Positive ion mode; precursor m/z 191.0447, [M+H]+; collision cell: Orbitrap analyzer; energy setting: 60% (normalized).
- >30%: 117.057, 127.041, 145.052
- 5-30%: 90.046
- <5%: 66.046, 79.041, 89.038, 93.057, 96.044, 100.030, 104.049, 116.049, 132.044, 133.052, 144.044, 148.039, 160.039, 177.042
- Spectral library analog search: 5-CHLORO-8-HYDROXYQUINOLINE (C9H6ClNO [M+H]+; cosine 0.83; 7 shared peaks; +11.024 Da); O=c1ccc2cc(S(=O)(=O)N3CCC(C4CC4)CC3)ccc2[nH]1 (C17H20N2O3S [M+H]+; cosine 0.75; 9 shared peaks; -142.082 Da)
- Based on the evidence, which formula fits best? C9H6N2O3
- Proposed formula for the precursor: C9H7N2O3+
- Major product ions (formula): 145.052 C9H7NO+, 127.041 C9H5N+, 117.057 C8H7N+
- Which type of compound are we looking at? Nitroquinolines and derivatives
- Substructures: phenol, nitro, benzene ring, pyridine
- Predicted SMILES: O=[N+]([O-])c1ccc(O)c2ncccc12
- What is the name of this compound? Nitroxoline
